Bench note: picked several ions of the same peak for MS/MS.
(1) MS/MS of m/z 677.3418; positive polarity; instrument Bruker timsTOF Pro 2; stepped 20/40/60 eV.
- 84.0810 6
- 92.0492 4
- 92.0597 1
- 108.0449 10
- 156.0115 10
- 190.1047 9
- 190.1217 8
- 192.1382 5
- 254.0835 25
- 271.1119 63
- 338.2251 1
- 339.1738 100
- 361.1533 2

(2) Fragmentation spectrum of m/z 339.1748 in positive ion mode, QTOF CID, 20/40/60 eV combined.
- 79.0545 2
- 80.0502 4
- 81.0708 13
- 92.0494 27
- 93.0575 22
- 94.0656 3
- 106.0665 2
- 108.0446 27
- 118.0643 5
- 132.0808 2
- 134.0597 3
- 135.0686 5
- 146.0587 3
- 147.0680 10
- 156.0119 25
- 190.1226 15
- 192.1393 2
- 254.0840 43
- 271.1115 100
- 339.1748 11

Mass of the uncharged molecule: 338.1673 from 677.3418 as [2M+H]+, 338.1675 from 339.1748 as [M+H]+.
Give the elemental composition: C17H26N2O3S
Peak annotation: from the [2M+H]+ precursor, 339.1738 C17H27N2O3S+; 254.0835 C12H16NO3S+; 190.1217 C12H16NO+; 156.0115 C6H6NO2S+; 84.0810 C5H10N+
Enter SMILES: N(C1CCCC1)S(=O)(=O)c1ccc(NC(=O)CCC(C)C)cc1
